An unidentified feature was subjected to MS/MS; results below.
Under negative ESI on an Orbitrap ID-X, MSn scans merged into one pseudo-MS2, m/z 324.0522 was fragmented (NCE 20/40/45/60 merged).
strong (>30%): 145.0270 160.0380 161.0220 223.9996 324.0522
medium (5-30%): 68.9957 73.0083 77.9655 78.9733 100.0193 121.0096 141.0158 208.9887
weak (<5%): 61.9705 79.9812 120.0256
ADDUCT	[M-H]-
FORMULA	C12H14F3NO4S
SMILES	c1(S(=O)(=O)NCC2(O)CCOC2)ccc(C(F)(F)F)cc1
